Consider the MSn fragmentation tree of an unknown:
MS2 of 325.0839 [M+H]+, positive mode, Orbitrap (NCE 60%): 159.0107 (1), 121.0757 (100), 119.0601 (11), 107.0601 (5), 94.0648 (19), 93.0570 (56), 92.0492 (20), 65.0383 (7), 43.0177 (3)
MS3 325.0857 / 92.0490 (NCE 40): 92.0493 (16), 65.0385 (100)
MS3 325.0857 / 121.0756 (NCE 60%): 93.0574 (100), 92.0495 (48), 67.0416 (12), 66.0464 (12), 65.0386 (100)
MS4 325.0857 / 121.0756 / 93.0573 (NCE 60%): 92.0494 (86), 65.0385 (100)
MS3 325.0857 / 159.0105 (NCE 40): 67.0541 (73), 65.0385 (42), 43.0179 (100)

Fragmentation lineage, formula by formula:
C14H17N2O5S+, minus C8H11NO5S gives C6H6N+
C14H17N2O5S+, minus C7H8O5S gives C7H9N2+, minus CH2N gives C6H7N+
C14H17N2O5S+, minus C8H10N2O2 gives C6H7O3S+
formula: C14H16N2O5S
smiles: c1(C)cc(S(=O)(=O)N(CC(=O)O)Cc2cccnc2)c(C)o1
